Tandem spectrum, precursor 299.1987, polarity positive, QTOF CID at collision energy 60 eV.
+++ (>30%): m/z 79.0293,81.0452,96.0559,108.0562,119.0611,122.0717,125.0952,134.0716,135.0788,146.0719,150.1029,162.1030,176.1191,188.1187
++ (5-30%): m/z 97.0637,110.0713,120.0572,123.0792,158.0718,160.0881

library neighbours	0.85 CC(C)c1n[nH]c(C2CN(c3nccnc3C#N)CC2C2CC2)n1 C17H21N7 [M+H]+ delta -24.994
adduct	[M+H]+
candidate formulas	C15H26F4O (-1.9 ppm), C16H22N6 (+2.8 ppm), C15H27ClN4 (-3.4 ppm), C12H28ClFN4O (-7.2 ppm), C15H29F3S (-9.3 ppm); 15 CHNOPSFCl formulas within 10 ppm
formula	C16H22N6
fragments	176.1191 C10H14N3+; 146.0719 C8H8N3+; 108.0562 C5H6N3+
smiles	CC(C)c1n[nH]c(C2CN(c3cnccn3)CC2C2CC2)n1
